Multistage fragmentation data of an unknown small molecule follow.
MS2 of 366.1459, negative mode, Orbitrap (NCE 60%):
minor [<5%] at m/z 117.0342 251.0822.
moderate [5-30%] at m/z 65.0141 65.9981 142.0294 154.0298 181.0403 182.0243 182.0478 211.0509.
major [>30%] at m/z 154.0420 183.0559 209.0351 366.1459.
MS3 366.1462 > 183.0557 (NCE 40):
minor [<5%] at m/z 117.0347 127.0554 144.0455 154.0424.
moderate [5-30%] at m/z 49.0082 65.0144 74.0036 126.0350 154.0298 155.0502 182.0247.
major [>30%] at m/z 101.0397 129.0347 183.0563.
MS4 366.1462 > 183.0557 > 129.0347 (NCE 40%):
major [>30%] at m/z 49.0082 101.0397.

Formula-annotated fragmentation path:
C20H20N3O4- -(C9H13NO3)-> C11H7N2O- -(C2H2N2)-> C9H5O-
adduct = [M-H]-
formula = C20H21N3O4
smiles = C1CCC2(CO1)CN(C(=O)c1cn[nH]c1-c1cc3ccccc3o1)CCO2
